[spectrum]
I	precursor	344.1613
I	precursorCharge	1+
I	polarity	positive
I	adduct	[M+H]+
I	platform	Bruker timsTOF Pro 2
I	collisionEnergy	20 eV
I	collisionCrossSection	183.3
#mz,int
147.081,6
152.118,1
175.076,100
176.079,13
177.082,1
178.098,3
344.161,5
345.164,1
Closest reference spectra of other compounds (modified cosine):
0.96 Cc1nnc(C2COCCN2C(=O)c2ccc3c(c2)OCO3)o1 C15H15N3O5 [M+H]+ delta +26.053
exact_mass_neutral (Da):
343.1532
Identify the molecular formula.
C18H21N3O4
The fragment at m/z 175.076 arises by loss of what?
C7H11N3O2
Deduced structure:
Cc1nnc(C2CN(C(=O)c3cc(C4CC4)oc3C3CC3)CCO2)o1
